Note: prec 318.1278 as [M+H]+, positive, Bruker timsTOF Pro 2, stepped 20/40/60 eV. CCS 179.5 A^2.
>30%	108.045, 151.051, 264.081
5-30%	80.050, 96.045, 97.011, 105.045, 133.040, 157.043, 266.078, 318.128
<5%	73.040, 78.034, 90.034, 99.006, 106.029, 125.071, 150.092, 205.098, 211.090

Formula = C16H19N3O2S
Name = 1-{[6-(cyclopropylmethoxy)pyridin-3-yl]methyl}-3-[(thiophen-3-yl)methyl]urea
Smiles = c1cc(OCC2CC2)ncc1CNC(=O)NCc1ccsc1
